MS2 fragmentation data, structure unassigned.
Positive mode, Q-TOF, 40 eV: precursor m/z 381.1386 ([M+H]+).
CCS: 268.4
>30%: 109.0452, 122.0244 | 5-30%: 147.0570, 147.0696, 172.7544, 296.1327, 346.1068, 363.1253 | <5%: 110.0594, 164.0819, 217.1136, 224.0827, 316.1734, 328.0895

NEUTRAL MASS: 380.1285
PRECURSOR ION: C20H18FN4O3+
FORMULA: C20H17FN4O3
NAME: N-[3-(carbamoylamino)phenyl]-2-[(2-fluorophenyl)methoxy]pyridine-3-carboxamide
SMILES: NC(=O)Nc1cccc(NC(=O)c2cccnc2OCc2ccccc2F)c1
